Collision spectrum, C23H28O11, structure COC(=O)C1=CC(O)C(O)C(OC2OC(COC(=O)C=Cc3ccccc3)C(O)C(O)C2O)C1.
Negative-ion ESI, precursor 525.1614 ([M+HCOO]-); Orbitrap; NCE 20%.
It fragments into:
strong (>30%): 147.045 [C9H7O2-] 161.061 [C10H9O2-] 189.055 [C11H9O3-]
medium (5-30%): 59.014 [C2H3O2-] 71.014 [C3H3O2-] 89.024 [C3H5O3-] 101.024 [C4H5O3-] 113.024 [C5H5O3-] 119.035 [C4H7O4-] 169.051 [C8H9O4-] 219.066 [C12H11O4-] 249.076 [C13H13O5-]
